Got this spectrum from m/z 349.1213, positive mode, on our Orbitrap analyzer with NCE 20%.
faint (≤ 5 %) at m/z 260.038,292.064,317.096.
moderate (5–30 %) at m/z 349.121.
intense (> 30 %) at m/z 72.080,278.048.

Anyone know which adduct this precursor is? [M+H]+
Molecular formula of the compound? C17H20N2O4S
Give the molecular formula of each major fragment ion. 278.048 C13H12NO4S+, 72.080 C4H10N+
Canonical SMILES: COC(=O)c1c(NC(=O)c2ccco2)sc2c1CCN(C(C)C)C2
